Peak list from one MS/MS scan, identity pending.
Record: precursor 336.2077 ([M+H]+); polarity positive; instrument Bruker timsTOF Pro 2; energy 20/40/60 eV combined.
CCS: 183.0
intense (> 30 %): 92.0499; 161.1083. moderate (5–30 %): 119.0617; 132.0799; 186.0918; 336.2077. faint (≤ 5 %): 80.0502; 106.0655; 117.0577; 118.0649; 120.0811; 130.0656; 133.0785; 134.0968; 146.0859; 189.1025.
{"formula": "C21H25N3O", "smiles": "c1cccc(CN(CC(=O)N2c3ccccc3CCC2C)C2CC2)n1"}
